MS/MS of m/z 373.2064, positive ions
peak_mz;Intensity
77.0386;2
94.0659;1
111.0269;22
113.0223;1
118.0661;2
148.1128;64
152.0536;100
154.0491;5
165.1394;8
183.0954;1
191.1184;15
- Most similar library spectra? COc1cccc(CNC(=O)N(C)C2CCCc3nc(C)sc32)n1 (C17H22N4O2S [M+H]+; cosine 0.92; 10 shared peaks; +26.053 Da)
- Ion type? [M+H]+
- Identify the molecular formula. C20H28N4OS
- Tentative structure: Cc1nc2c(s1)C(N(C)C(=O)NC(c1ncccc1C)C(C)C)CCC2
- MS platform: Bruker timsTOF Pro 2
- Energy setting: 40 eV
- CCS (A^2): 191.0
